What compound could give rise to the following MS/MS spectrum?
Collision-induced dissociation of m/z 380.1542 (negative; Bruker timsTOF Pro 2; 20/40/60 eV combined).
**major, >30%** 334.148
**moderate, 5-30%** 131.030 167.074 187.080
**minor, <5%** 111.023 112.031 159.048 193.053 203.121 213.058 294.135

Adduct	[M+HCOO]-
Neutral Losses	CH2O2 (formic acid from the adduct) to 334.148
Formula	C16H19F2N5O
Groups	amide, tertiary amine, benzene ring
Smiles	Cc1cccc(CNC(=O)CN2CCn3c(nnc3C(F)F)C2)c1
Name	2-[3-(difluoromethyl)-5H,6H,7H,8H-[1,2,4]triazolo[4,3-a]pyrazin-7-yl]-N-[(3-methylphenyl)methyl]acetamide
